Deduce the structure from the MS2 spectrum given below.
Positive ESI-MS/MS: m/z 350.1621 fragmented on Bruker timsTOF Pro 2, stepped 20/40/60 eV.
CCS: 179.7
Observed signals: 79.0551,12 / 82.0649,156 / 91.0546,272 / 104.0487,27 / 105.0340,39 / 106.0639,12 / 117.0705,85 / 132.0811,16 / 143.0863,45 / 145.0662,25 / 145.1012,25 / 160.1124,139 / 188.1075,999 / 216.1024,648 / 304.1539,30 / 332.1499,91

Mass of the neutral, [M+H]+ basis: 350.1621 - 1.0073 = 349.1548 Da
Taking C19H19N5O2 from the 53 candidates at 10 ppm (+2.7 ppm error, RDBE 13).
Annotated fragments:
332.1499 C19H18N5O+, loss of water (H2O)
216.1024 C13H14NO2+, loss of C6H6N4
188.1075 C12H14NO+, loss of C7H6N4O
160.1124 C11H14N+, loss of C8H6N4O2
117.0705 C9H9+, loss of C10H11N5O2
91.0546 C7H7+, loss of C12H13N5O2; benzyl/tropylium
82.0649 C5H8N+, loss of C14H12N4O2
For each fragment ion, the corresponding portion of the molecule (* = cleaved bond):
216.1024 *C(=O)C(c1ccccc1)N1CCCCC1=O
188.1075 *C(c1ccccc1)N1CCCCC1=O
91.0546 *C(*)c1ccccc1
Name: 2-(2-oxopiperidin-1-yl)-2-phenyl-N-{pyrazolo[1,5-a]pyrimidin-7-yl}acetamide; Formula: C19H19N5O2; SMILES: O=C(Nc1ccnc2ccnn12)C(c1ccccc1)N1CCCCC1=O
